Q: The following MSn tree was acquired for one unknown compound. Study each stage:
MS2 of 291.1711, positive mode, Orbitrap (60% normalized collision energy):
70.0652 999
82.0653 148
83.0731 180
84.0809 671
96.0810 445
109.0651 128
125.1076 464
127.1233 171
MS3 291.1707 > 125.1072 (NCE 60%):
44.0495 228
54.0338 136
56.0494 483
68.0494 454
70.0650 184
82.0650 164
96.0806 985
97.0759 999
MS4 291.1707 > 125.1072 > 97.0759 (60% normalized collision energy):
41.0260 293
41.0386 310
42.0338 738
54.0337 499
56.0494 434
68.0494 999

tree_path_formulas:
C16H23N2O3+ -(C9H10O3)-> C7H13N2+ -(C2H4)-> C5H9N2+
Adduct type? [M+H]+
Elemental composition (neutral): C16H22N2O3
Give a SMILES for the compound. COc1ccc(OCC(=O)N2CCN3CCCC3C2)cc1
